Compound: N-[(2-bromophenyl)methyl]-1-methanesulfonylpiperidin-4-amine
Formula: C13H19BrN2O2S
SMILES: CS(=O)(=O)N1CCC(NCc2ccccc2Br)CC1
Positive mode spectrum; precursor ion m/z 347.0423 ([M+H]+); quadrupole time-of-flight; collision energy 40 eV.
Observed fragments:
Abundant [>30%] at m/z 168.966 [C7H6Br+].
Less abundant [5-30%] at m/z 84.082 [C5H10N+], 108.012 [C2H6NO2S+], 162.059 [C6H12NO2S+].
Low abundance [<5%] at m/z 82.068, 83.071 [C5H9N+], 90.047 [C7H6+].
CCS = 164.2
